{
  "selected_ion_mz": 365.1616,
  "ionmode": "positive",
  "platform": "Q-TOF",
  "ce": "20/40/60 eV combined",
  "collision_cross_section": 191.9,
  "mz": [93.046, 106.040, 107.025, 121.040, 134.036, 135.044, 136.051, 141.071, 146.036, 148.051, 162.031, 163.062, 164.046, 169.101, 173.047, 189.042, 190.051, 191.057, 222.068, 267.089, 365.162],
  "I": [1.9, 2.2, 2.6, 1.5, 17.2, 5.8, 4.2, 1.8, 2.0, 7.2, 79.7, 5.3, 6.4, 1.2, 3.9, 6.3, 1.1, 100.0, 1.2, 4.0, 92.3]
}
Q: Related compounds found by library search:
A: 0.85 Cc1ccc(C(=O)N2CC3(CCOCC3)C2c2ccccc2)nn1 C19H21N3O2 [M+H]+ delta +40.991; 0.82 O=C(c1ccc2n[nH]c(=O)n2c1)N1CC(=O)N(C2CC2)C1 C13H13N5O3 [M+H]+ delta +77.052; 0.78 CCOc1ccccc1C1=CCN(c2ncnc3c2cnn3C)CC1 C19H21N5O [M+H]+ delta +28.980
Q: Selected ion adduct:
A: [M+H]+
Q: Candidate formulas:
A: C20H20N4O3 (+2.2 ppm), C17H24ClF3N2O (+3.8 ppm), C14H21N8O2P (+5.0 ppm), C16H16N10O (+9.5 ppm), C17H22ClFN6 (-9.7 ppm); 81 CHNOPSFCl formulas within 10 ppm
Q: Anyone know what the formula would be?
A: C20H20N4O3
Q: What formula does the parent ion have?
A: C20H21N4O3+
Q: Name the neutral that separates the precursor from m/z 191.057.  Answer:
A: C12H14O
Q: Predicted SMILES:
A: O=C(c1cnc2[nH]c(=O)[nH]c2c1)N1CC2(CCOCC2)C1c1ccccc1
Q: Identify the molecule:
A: 6-{1-phenyl-7-oxa-2-azaspiro[3.5]nonane-2-carbonyl}-1H,2H,3H-imidazo[4,5-b]pyridin-2-one
